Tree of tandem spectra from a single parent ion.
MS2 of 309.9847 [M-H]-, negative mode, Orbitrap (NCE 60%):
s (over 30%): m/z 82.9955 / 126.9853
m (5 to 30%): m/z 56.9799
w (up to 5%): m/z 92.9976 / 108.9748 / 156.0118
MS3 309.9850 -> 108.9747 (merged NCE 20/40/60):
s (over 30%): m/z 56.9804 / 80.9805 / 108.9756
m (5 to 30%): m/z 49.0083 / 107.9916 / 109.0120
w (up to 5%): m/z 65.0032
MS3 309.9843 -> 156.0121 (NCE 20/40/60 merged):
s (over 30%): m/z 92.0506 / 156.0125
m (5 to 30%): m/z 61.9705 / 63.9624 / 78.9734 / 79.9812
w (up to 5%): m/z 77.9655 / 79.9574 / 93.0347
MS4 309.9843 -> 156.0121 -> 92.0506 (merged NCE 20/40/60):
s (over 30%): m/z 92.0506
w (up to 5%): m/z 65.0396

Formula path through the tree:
C12H8NO5S2- -(C7H7NO4S)-> C5HOS-
C12H8NO5S2- -(C6H2O3S)-> C6H6NO2S-
{"formula": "C12H9NO5S2", "smiles": "O=C(O)c1ccc(C(=O)NS(=O)(=O)c2ccccc2)s1"}
